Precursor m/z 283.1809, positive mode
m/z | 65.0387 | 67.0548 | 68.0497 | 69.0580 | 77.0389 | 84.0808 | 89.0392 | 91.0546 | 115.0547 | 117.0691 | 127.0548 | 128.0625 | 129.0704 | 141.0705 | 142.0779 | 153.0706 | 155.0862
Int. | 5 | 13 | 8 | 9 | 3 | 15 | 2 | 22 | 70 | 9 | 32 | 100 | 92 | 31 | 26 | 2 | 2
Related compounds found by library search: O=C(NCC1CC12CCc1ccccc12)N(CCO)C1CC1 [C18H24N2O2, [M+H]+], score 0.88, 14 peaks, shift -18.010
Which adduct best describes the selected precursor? [M+H-H2O]+
Predicted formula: C18H24N2O2
Note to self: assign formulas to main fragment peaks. 141.0705 C11H9+, 129.0704 C10H9+, 128.0625 C10H8+, 127.0548 C10H7+, 115.0547 C9H7+
Loss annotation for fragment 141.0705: C7H14N2O
Ring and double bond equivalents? 8
What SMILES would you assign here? O=C(NCC(O)C1CC1)NCC1CC12CCc1ccccc12
Library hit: 1-(2-cyclopropyl-2-hydroxyethyl)-3-({2',3'-dihydrospiro[cyclopropane-1,1'-inden]-3-yl}methyl)urea
Instrument: Bruker timsTOF Pro 2
Which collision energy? 60 eV
Collision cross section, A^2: 164.7
